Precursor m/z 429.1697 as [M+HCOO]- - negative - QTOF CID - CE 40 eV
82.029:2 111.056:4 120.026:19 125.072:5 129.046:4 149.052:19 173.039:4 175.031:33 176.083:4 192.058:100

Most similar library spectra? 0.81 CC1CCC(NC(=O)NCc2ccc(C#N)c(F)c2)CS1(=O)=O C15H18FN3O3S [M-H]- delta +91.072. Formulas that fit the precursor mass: C19H21FN6O2 (+1.3 ppm), C15H26F6O4 (-5.3 ppm), C12H26F2N8S2 (+6.5 ppm), C17H29N4O2PS (-8.8 ppm); 91 CHNOPSFCl formulas within 10 ppm. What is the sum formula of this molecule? C19H21FN6O2. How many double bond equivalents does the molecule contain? 12. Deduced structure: C1(=O)CCC(NC(=O)NCc2ccc(C#N)c(F)c2)C(c2ccnn2C)N1C. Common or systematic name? 1-[(4-cyano-3-fluorophenyl)methyl]-3-[(2R,3R)-1-methyl-2-(1-methyl-1H-pyrazol-5-yl)-6-oxopiperidin-3-yl]urea.
